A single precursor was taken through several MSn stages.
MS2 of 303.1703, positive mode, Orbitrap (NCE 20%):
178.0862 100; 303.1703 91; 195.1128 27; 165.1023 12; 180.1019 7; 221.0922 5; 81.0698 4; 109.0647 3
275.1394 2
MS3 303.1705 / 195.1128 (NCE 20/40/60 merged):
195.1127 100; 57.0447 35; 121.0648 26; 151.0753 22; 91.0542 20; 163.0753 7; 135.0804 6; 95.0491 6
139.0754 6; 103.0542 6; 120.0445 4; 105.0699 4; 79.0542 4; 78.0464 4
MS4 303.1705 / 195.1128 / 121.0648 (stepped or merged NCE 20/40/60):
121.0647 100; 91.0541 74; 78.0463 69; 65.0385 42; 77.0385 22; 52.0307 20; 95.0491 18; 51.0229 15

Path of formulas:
C17H23N2O3+, minus C7H8O gives C10H15N2O2+, minus C2H6N2O gives C8H9O+
{"adduct": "[M+H]+", "formula": "C17H22N2O3", "smiles": "C1CC2(C1)CC2C(=O)NN=C(C)c1ccc(OC)cc1OC", "name": "N'-[1-(2,4-dimethoxyphenyl)ethylidene]spiro[2.3]hexane-1-carbohydrazide"}
